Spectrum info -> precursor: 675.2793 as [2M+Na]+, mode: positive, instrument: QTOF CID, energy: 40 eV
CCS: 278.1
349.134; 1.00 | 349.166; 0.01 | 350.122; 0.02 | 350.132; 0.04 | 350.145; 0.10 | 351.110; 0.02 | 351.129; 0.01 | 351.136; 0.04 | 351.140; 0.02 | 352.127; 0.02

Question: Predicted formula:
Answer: C16H23FN2O2S
